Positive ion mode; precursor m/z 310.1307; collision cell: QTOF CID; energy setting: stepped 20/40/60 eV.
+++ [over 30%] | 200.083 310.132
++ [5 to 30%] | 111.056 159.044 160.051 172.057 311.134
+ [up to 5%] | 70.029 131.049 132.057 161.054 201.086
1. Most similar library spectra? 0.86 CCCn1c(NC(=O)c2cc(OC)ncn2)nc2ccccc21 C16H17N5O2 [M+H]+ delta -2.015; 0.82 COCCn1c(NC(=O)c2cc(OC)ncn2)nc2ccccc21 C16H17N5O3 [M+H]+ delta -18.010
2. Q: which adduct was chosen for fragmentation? [M+H]+
3. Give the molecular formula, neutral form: C16H15N5O2
4. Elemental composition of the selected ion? C16H16N5O2+
5. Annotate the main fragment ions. 200.083 C11H10N3O+; 160.051 C8H6N3O+; 111.056 C5H7N2O+
6. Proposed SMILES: n1(C2CC2)c(NC(=O)c2cc(OC)ncn2)nc2ccccc21
7. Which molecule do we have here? N-(1-cyclopropyl-1H-1,3-benzodiazol-2-yl)-6-methoxypyrimidine-4-carboxamide
